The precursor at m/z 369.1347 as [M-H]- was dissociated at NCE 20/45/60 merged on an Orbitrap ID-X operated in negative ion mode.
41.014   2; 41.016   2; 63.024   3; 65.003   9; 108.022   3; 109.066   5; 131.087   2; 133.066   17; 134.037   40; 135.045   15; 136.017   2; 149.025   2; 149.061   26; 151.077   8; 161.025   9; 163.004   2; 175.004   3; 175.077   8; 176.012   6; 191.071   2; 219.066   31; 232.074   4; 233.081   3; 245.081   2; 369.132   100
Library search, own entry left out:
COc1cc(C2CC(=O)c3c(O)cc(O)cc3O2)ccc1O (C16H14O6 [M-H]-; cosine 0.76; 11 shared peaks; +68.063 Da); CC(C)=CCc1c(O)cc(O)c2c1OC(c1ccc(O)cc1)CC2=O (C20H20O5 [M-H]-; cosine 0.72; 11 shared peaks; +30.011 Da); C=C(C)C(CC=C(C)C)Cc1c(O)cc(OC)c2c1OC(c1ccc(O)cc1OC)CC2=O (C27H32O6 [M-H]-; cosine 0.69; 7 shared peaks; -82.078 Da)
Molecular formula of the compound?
C21H22O6
Assign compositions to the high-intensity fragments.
219.066 C12H11O4-, 175.077 C11H11O2-, 161.025 C9H5O3-, 151.077 C9H11O2-, 149.061 C9H9O2-, 135.045 C8H7O2-, 134.037 C8H6O2-, 133.066 C9H9O-
Name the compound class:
Flavans
Natural-product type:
Shikimates and Phenylpropanoids; Flavonoids
Structure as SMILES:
Oc1c(CC=C(C)C)c(O)cc2c1C(=O)CC(c1ccc(O)c(OC)c1)O2
Which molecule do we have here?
5,7-dihydroxy-2-(4-hydroxy-3-methoxyphenyl)-6-(3-methylbut-2-enyl)-2,3-dihydrochromen-4-one
Biological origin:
Paulownia tomentosa
